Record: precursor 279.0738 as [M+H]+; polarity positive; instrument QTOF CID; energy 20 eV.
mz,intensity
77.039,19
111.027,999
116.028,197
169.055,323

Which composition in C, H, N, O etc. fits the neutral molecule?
C12H14N4S2
Fragment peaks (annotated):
169.055 C6H9N4S+; 116.028 C3H6N3S+; 111.027 C6H7S+
Functional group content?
nitrile, thioether, thiophene
SMILES:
Cc1nnc(SCCC#N)n1CCc1cccs1
